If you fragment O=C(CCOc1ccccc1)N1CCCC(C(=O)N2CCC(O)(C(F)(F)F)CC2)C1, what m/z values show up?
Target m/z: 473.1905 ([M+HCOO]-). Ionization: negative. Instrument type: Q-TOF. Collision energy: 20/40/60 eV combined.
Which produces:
[93.034 49] [C6H5O-] [181.099 67] [C9H13N2O2-] [263.139 26] [C14H19N2O3-] [333.142 23] [C18H19F2N2O2-] [357.187 2] [427.183 3] [C21H26F3N2O4-] [473.190 100]
Collision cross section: 213.7
